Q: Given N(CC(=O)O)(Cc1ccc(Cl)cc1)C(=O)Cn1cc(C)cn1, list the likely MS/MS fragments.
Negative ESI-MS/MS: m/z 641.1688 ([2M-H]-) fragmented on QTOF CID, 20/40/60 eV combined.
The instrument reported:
strong (>30%): 180.0231 [C9H7ClNO-] 320.0810 [C15H15ClN3O3-]
medium (5-30%): 81.0454 [C4H5N2-] 137.0713 [C7H9N2O-] 198.0312 276.0912 [C14H15ClN3O-]
weak (<5%): 125.0162 [C7H6Cl-] 152.0257 180.0173
Ion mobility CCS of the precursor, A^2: 249.1
